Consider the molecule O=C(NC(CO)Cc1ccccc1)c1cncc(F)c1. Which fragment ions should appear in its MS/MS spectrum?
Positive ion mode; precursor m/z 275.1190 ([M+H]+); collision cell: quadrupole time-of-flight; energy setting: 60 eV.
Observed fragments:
98.040	100
96.025	89
91.054	55
97.032	51
76.018	25
115.055	24
78.034	17
71.029	11
141.046	10
117.070	6
111.048	6
165.047	6
